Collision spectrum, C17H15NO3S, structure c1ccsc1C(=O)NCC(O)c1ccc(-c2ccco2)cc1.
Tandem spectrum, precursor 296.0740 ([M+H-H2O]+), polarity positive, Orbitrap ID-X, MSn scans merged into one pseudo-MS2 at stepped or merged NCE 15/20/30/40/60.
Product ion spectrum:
- intense [over 30%]: 110.990 [C5H3OS+] 115.054 [C9H7+]
- moderate [5 to 30%]: 82.995 [C4H3S+] 89.038 [C7H5+] 171.044 [C11H7O2+] 212.071 [C13H10NO2+] 296.074 [C17H14NO2S+]
- faint [up to 5%]: 65.038 140.049 143.049 [C10H7O+] 166.065 [C12H8N+] 194.060 [C13H8NO+]
